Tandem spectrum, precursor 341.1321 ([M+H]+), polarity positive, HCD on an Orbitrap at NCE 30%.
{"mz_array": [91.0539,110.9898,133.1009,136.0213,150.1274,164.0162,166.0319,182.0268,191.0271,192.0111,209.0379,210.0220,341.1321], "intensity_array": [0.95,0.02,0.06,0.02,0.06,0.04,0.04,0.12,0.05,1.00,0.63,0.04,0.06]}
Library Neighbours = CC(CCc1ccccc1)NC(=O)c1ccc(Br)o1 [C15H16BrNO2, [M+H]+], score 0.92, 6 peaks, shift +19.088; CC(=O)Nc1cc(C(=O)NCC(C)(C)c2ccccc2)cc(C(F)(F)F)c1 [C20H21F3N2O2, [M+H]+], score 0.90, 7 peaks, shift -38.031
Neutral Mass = 340.1245
Formula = C19H20N2O2S
Diagnostic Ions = 91.0539 = benzyl/tropylium
Smiles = CC(CCc1ccccc1)NC(=O)Cc1cc(-c2cccs2)on1
